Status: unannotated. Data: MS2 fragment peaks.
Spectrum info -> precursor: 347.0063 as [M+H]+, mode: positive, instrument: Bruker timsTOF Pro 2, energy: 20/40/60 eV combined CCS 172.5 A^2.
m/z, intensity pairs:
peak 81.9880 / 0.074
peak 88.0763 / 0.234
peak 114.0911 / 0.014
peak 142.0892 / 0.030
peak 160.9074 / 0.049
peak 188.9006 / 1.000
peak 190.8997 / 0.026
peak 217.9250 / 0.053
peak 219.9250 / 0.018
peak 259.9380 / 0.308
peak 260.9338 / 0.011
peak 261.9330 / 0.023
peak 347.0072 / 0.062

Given [M+H]+, one obtains M = 347.0063 - 1.0073 = 345.9990 Da.
The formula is C12H15BrN2O3S (+1.0 ppm, RDBE 6).
Taking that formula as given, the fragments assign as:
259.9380 C8H7BrNO2S+, loss of morpholine (C4H9NO)
188.9006 C5H2BrOS+, loss of C7H14N2O2
160.9074 C4H2BrS+, loss of C8H14N2O3
142.0892 C7H12NO2+, loss of C5H4BrNOS
88.0763 C4H10NO+, loss of C8H6BrNO2S
81.9880 C4H2S+, loss of C8H14BrN2O3
Assign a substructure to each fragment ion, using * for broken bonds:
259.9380 *C(=O)CCNC(=O)c1csc(Br)c1
188.9006 *C(=O)c1csc(Br)c1
160.9074 *c1csc(Br)c1
142.0892 *CCC(=O)N1CCOCC1
This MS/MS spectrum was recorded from O=C(NCCC(=O)N1CCOCC1)c1csc(Br)c1, which has the formula C12H15BrN2O3S.
Exact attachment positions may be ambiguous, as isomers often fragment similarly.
